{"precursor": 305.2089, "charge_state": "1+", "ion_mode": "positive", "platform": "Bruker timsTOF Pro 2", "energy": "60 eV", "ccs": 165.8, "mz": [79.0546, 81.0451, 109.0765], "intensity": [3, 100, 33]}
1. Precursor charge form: [M+H]+
2. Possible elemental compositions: C15H24N6O (+1.5 ppm), C15H32N2S2 (+3.1 ppm), C13H29N4O2P (-3.9 ppm), C14H28N2O5 (+5.9 ppm), C17H33ClS (+8.1 ppm); 13 CHNOPSFCl formulas within 10 ppm
3. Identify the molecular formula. C15H24N6O
4. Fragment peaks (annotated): 109.0765 C6H9N2+, 81.0451 C4H5N2+
5. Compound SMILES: CCn1nccc1CNC1CCCCC1n1cc(CO)nn1
